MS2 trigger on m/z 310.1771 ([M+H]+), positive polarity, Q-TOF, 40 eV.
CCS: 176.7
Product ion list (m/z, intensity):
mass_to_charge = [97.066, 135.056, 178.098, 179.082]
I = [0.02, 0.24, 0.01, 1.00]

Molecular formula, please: C15H23N3O4. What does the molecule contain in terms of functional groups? amide; alcohol; pyrazole. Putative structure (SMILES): C1COCCC1(CO)NC(=O)c1n[nH]c2c1CC(C)OC2C.
